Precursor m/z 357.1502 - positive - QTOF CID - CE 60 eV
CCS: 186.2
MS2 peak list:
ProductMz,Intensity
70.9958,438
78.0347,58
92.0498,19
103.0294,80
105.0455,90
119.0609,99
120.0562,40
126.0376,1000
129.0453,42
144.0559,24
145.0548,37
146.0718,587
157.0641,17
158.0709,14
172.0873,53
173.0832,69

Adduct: [M+H]+
Formula: C17H20N6OS
Smiles: CCc1nc(CNC(=O)N2CCN(c3ncccc3C#N)CC2)cs1
